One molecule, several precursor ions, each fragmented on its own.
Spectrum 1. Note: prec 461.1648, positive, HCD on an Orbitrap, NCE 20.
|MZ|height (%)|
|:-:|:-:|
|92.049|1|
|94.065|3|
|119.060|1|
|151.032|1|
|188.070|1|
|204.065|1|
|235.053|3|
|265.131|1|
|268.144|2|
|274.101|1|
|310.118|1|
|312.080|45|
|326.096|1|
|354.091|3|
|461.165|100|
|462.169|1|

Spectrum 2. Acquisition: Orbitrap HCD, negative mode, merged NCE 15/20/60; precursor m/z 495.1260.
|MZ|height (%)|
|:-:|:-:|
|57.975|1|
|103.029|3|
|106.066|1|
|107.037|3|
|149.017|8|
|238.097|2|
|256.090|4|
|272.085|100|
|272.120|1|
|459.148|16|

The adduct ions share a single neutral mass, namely 460.1575 from 461.1648 as [M+H]+, 460.1566 from 495.1260 as [M+Cl]-.
FORMULA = C25H24N4O3S
FRAGMENTS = from the [M+Cl]- precursor, 459.148 C25H23N4O3S-
SMILES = S=C1N(c2ccc(OC)cc2)C(=O)C(CC(=O)Nc2cccc(C)c2)N1Cc1ccncc1
